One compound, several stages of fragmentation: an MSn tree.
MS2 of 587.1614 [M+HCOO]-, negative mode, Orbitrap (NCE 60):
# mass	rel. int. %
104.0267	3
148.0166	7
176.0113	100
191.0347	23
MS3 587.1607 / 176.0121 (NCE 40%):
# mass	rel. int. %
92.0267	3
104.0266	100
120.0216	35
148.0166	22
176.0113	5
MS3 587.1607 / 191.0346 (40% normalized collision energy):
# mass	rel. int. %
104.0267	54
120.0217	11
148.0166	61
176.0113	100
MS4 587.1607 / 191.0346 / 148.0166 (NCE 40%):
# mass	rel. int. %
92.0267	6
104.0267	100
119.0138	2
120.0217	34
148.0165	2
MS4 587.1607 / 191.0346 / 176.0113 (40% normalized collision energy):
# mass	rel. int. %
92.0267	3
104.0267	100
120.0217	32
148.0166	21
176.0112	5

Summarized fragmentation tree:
C25H31O16-, minus C16H27O12 gives C9H4O4-
C25H31O16-, minus C15H24O12 gives C10H7O4-, minus C2H3O gives C8H4O3-
C25H31O16-, minus C15H24O12 gives C10H7O4-, minus CH3 gives C9H4O4-
What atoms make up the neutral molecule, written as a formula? C24H30O14
Any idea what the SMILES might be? COc1cc2ccc(=O)oc2cc1OC1OC(COC2OC(C)C(O)C(O)C2O)C(O)C(OC(C)=O)C1O
